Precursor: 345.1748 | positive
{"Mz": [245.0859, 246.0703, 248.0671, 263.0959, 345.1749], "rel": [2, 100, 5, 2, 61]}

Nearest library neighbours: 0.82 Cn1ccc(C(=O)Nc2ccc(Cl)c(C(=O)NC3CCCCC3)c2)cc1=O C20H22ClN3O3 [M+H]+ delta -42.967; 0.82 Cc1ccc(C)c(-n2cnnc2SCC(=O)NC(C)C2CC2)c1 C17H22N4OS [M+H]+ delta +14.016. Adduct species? [M+H]+. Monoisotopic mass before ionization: 344.1671. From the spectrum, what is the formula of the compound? C18H24N4OS. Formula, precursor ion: C18H25N4OS+. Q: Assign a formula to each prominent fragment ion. 246.0703 C12H12N3OS+. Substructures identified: amide; thioether; benzene ring. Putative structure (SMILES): CCc1ccccc1-n1cnnc1SCC(=O)NC1CCCCC1. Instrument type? Bruker timsTOF Pro 2. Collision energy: 20 eV. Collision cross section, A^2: 188.9.
